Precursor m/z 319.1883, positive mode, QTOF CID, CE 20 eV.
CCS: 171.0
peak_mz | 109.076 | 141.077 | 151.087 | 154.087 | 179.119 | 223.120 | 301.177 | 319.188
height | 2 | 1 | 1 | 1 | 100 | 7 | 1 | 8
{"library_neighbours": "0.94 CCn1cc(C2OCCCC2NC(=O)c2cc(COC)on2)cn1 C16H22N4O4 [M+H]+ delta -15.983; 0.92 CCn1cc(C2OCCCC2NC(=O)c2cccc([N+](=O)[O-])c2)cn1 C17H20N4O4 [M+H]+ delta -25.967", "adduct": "[M+H]+", "formula": "C15H22N6O2", "precursor_ion": "C15H23N6O2+", "fragments": "223.120 C10H15N4O2+; 179.119 C10H15N2O+", "rdbe": "8", "smiles": "c1(C2OCCCC2NC(=O)C(C)n2cncn2)cnn(CC)c1"}
